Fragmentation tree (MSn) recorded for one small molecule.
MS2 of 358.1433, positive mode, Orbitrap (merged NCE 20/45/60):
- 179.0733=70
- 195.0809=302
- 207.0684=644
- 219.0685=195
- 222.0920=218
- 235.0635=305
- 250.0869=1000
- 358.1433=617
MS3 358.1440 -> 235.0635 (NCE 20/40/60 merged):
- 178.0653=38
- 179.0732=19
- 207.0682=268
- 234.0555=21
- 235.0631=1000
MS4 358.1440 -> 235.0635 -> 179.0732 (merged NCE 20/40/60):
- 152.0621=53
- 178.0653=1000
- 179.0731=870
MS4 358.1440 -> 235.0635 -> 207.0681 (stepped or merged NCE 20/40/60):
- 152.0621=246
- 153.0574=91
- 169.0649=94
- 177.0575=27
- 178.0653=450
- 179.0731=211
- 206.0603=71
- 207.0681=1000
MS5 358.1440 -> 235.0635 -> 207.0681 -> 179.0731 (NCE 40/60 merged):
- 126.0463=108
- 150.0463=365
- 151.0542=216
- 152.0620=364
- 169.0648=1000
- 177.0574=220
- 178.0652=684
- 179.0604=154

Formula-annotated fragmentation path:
C23H20NO3+ -(C8H11O)-> C15H9NO2+ -(C2O2)-> C13H9N+
C23H20NO3+ -(C8H11O)-> C15H9NO2+ -(CO)-> C14H9NO+ -(CO)-> C13H9N+
- How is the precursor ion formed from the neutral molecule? [M+H]+
- From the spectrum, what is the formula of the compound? C23H19NO3
- Superclass/class: Diphenylmethanes
- Structure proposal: COc1ccc(C(=C2C(=O)Nc3ccccc32)c2ccc(OC)cc2)cc1
